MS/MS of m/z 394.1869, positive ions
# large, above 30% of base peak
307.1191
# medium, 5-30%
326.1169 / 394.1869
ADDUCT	[M+H]+
FORMULA	C21H23N5O3
NEUTRAL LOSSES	C4H9NO (morpholine) to 307.1191
SMILES	Cc1c(NC(=O)c2cnc3c(c2)c(C)nn3C)cccc1C(=O)N1CCOCC1
INSTRUMENT	Orbitrap ID-X
COLLISION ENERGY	NCE 20
